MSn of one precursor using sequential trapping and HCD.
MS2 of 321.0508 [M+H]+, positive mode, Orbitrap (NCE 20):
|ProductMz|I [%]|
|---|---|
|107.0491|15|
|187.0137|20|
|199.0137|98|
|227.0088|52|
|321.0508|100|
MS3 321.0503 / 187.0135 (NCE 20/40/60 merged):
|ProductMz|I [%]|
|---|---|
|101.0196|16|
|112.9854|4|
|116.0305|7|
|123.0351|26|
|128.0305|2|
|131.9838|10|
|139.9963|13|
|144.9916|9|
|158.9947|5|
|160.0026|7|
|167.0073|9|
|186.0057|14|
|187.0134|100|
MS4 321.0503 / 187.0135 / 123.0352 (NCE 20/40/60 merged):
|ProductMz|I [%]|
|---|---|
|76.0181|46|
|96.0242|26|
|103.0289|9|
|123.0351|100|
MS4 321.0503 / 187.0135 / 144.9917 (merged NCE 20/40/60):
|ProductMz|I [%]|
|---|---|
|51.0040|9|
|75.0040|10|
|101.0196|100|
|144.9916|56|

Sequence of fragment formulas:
C15H11F2N2O2S+, minus C8H6O2 gives C7H5F2N2S+, minus CH2N2 gives C6H3F2S+
Assigned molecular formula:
C15H10F2N2O2S
Canonical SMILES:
O=C(COc1ccccc1)Nc1nc2c(F)cc(F)cc2s1
